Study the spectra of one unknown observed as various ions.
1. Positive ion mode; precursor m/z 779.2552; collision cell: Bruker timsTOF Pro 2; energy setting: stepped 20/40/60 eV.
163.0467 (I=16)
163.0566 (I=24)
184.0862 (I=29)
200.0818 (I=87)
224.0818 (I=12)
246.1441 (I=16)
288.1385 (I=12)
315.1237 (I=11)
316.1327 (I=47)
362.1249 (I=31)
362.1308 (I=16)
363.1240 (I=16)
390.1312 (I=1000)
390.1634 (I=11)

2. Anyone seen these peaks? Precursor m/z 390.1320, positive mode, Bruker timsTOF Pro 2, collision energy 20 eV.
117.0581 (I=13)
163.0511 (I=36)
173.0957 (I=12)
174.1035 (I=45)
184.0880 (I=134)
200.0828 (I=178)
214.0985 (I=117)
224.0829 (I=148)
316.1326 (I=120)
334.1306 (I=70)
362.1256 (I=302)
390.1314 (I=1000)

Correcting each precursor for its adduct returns 389.1240 from 779.2552 as [2M+H]+, 389.1247 from 390.1320 as [M+H]+.
Deduce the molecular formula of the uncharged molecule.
C19H15N7O3
Assign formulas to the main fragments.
from the [2M+H]+ precursor, 390.1312 C19H16N7O3+; 200.0818 C11H10N3O+
Tentative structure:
Cc1ccc(-c2ncc[nH]2)cc1NC(=O)c1cn(-c2cccc([N+](=O)[O-])c2)nn1
